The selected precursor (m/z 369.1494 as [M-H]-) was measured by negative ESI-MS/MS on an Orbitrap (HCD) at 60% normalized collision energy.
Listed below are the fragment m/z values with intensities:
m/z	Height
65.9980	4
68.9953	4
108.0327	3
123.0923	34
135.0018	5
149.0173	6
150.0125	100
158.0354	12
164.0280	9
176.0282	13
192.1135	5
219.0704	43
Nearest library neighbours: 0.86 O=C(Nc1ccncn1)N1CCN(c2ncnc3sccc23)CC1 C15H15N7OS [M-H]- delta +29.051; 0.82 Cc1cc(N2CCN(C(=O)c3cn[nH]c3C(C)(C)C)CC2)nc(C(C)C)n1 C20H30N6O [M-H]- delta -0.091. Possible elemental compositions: C17H32ClFOS2 (-0.1 ppm), C16H32FO2PS2 (+0.4 ppm), C18H22N6OS (-2.4 ppm), C19H28Cl2N2O (-3.2 ppm), C18H19FN6O2 (+3.6 ppm); 42 CHNOPSFCl formulas within 5 ppm. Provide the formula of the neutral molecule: C18H22N6OS. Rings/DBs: 11. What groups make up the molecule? amide; piperazine; thiophene; pyrazole; pyrimidine. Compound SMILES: CC(C)(C)c1[nH]ncc1C(=O)N1CCN(c2ncnc3sccc23)CC1.
